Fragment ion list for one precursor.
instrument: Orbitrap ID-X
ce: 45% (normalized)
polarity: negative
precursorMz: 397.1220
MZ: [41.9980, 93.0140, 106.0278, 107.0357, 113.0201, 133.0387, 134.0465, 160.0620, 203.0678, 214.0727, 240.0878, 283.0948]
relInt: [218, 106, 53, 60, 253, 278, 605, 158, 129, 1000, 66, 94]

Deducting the [M-H]- adduct from the precursor gives 397.1220 + 1.0073 = 398.1293 Da.
There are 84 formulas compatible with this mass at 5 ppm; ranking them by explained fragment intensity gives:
C19H16F2N6O2 -2.5 ppm, 97%
C13H18N8O7 -1.4 ppm, 93%
C14H19FN8O3S +2.0 ppm, 92%
m/z 93.0140 -> C6H2F- (from C19H16F2N6O2); no match within C13H18N8O7.
Looks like C19H16F2N6O2 is the answer: fragments fit, -2.5 ppm, RDBE 14.
Fragment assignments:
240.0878 C12H10N5O-, loss of C7H5F2NO
214.0727 C10H8N5O-, loss of C9H7F2NO
160.0620 C7H6N5-, loss of C12H9F2NO2
134.0465 C5H4N5-, loss of C14H11F2NO2
133.0387 C5H3N5-, loss of C14H12F2NO2
113.0201 C6H3F2-, loss of C13H12N6O2
93.0140 C6H2F-, loss of C13H13FN6O2
41.9980 CNO-, loss of C18H15F2N5O; cyanate
The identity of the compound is O=C(NCCn1ncc2c(NCc3ccco3)ncnc21)c1ccc(F)cc1F, formula C19H16F2N6O2.
